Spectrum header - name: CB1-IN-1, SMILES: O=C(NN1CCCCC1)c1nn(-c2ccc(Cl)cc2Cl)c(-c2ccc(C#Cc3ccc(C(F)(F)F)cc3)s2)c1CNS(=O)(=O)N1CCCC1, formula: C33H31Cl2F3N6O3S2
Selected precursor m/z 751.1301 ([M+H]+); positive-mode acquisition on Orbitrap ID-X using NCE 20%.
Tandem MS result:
55.0539|14 "C4H7+" / 82.0647|98 "C5H8N+" / 84.0803|9 "C5H10N+" / 86.0960|18 "C5H12N+" / 99.0912|48 "C5H11N2+" / 601.0840|100 "C29H22Cl2F3N4OS+"
